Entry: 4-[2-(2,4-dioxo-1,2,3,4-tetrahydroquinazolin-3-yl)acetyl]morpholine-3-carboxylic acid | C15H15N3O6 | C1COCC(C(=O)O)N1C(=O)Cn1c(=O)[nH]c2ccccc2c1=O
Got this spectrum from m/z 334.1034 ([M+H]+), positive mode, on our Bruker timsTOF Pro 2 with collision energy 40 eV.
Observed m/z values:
mz 86.061 intens 6 <C4H8NO+> | mz 132.066 intens 2 <C5H10NO3+> | mz 146.025 intens 100 <C8H4NO2+> | mz 175.051 intens 45 <C9H7N2O2+>
CCS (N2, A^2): 171.1
